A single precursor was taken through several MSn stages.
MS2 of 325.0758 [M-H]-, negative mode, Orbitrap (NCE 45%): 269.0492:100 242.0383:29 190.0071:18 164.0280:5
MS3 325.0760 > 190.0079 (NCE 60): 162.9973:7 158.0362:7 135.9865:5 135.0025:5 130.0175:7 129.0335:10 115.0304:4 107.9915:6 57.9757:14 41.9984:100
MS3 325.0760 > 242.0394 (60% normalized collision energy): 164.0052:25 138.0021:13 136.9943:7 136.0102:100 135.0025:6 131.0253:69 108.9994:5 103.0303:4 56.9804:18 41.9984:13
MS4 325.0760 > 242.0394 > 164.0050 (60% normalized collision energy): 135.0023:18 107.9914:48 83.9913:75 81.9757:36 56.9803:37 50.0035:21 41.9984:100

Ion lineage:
C16H13N4O2S- -(C8H9NO)-> C8H4N3OS-
Anyone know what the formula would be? C16H14N4O2S
Compound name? N-[2-(propionylamino)-1,3-benzothiazol-6-yl]nicotinamide
Proposed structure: CCC(=O)Nc1nc2ccc(NC(=O)c3cccnc3)cc2s1
